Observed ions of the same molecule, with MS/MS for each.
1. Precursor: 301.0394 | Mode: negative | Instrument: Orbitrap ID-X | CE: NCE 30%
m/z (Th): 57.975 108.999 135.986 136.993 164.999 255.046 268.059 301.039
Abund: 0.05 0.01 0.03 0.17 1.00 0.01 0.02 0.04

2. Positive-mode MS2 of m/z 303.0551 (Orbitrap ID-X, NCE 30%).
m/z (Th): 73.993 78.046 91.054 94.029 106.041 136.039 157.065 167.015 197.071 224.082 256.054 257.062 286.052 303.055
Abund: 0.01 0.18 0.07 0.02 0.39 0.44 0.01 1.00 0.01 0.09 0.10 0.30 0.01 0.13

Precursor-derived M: 302.0467 from 301.0394 as [M-H]-; 302.0478 from 303.0551 as [M+H]+.
Formula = C13H10N4O3S
Fragments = from the [M+H]+ precursor, 257.062 C13H11N3OS+, 167.015 C6H5N3OS+, 136.039 C7H6NO2+, 106.041 C7H6O+, 78.046 C6H6+
Smiles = O=[N+]([O-])c1ccc(CSc2n[nH]c(-c3ccco3)n2)cc1
